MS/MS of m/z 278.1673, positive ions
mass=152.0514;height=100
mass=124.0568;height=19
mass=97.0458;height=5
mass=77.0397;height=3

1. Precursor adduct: [M+H]+
2. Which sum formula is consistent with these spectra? C15H20FN3O
3. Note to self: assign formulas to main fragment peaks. 152.0514 C8H7FNO+; 124.0568 C7H7FN+; 97.0458 C6H6F+
4. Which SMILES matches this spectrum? CNc1ccc(C(=O)N2CCCC3CNCC32)cc1F
5. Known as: 4-[(4aS,7aS)-octahydro-1H-pyrrolo[3,4-b]pyridine-1-carbonyl]-2-fluoro-N-methylaniline
6. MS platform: Bruker timsTOF Pro 2
7. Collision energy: 40 eV
8. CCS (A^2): 166.3
